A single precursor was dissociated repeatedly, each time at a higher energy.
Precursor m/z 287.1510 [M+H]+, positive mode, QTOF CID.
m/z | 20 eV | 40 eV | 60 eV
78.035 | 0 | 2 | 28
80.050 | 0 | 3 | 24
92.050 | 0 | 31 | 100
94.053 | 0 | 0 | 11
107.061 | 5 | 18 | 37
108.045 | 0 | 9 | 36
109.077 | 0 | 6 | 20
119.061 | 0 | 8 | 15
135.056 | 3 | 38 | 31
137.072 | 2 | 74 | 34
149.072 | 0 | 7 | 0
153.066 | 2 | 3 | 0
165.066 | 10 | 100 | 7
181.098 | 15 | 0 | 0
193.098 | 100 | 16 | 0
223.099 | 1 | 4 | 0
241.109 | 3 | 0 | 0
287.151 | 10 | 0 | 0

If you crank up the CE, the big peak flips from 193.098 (C10H13N2O2+) to 92.050 (C6H6N+).
1. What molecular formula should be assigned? C15H18N4O2
2. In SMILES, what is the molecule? n1ccnc(CCN(C)c2ncccc2C(=O)OCC)c1
